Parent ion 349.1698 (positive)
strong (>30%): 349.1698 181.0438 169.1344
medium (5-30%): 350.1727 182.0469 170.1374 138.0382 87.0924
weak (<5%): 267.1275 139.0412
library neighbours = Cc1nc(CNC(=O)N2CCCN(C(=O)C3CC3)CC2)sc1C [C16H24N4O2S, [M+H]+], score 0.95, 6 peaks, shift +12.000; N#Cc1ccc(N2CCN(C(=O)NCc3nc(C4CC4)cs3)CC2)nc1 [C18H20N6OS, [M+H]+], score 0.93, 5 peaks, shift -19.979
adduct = [M+H]+
formula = C17H24N4O2S
name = N-[(2-cyclopropyl-1,3-thiazol-4-yl)methyl]-4-(2-methylcyclopropanecarbonyl)piperazine-1-carboxamide
smiles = CC1CC1C(=O)N1CCN(C(=O)NCc2csc(C3CC3)n2)CC1
instrument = Bruker timsTOF Pro 2
collision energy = 20 eV
ccs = 178.3
